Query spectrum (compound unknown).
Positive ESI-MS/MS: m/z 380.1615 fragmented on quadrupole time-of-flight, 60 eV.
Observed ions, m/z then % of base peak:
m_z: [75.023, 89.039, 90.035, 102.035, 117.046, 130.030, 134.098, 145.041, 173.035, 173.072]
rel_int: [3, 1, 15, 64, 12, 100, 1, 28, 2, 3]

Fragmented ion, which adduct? [M+H]+. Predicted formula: C21H21N3O4. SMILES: CCn1nc(C(=O)OCC(=O)Nc2c(C)cccc2C)c2ccccc2c1=O.
